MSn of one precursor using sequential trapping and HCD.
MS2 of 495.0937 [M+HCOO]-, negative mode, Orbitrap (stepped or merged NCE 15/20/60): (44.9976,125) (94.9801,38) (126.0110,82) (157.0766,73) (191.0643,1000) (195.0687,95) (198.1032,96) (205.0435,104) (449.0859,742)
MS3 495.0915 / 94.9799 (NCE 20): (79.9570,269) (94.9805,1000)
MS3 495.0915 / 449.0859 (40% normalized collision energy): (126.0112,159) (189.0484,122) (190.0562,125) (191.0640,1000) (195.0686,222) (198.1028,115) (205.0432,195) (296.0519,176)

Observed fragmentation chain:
C21H24ClN4O4S2-, minus CH2O2 gives C20H22ClN4O2S2-
Formula: C20H23ClN4O2S2
Smiles: Cc1cc(-c2c(C)sc(C)c2S(=O)(=O)N2CCN(c3cccc(Cl)c3)CC2)n[nH]1
Name: 1-(3-CHLOROPHENYL)-4-{[2,5-DIMETHYL-4-(3-METHYL-1H-PYRAZOL-5-YL)THIOPHEN-3-YL]SULFONYL}PIPERAZINE
